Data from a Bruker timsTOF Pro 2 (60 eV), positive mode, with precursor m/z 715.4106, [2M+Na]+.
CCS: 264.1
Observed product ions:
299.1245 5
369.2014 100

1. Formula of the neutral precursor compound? C17H26N6O2
2. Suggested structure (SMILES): CCC(CC)n1nc(C)cc1C(=O)N1CC(OC)CC1c1ncn[nH]1
